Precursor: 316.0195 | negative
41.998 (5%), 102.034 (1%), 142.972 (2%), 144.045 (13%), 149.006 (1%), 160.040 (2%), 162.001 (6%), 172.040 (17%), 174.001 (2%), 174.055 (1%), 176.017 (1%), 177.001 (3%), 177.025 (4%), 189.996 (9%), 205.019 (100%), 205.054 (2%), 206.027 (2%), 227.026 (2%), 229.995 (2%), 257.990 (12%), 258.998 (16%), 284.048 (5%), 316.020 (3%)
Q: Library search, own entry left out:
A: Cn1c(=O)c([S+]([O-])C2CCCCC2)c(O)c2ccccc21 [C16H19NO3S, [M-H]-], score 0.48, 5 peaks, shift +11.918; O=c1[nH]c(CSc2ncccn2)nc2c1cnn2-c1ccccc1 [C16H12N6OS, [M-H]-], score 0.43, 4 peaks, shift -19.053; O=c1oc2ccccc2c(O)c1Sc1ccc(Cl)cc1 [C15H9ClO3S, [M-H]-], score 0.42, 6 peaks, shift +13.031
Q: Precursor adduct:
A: [M-H]-
Q: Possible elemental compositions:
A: C10H7N9S2 (+0.6 ppm), C15H12NO3PS (-2.4 ppm), C16H12ClNO2S (-3.0 ppm), C10H11ClF3NO5 (-3.2 ppm), C15H9FNO4P (+4.6 ppm); 37 CHNOPSFCl formulas within 5 ppm
Q: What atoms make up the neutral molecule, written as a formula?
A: C16H12ClNO2S
Q: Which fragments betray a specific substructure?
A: 41.998 = cyanate
Q: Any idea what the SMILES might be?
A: Cn1c(=O)c(Sc2ccc(Cl)cc2)c(O)c2ccccc21
Q: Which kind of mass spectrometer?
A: Orbitrap ID-X
Q: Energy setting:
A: NCE 60
